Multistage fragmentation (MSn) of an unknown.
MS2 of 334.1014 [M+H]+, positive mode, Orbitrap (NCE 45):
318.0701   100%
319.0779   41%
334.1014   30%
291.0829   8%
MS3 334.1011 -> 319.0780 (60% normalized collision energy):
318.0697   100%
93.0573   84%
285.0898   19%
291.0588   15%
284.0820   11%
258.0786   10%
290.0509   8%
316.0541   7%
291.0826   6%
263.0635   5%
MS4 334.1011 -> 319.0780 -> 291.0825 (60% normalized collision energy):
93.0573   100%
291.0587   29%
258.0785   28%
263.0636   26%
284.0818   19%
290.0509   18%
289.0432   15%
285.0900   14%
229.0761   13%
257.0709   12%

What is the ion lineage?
C19H16N3OS+ -(CH3)-> C18H13N3OS+ -(CO)-> C17H13N3S+
{"formula": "C19H15N3OS", "smiles": "COc1ccccc1-c1ccc(C#N)c(SCc2ccncc2)n1"}
